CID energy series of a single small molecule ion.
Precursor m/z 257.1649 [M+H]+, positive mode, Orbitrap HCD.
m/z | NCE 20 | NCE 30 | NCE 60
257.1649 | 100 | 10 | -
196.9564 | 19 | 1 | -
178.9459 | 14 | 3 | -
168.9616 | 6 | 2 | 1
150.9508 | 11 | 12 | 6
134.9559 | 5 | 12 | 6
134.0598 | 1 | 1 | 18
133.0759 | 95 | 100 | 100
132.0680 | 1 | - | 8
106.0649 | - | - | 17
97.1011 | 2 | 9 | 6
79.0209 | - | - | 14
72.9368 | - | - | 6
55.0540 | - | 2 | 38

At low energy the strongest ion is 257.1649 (C16H21N2O+), but at high energy 133.0759 (C8H9N2+) outgrows it.
Annotated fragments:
133.0759 C8H9N2+; 106.0649 C7H8N+; 55.0540 C4H7+
Molecular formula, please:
C16H20N2O
Structure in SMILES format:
O=C(CC1CCCCC1)Nc1cccc2[nH]ccc12
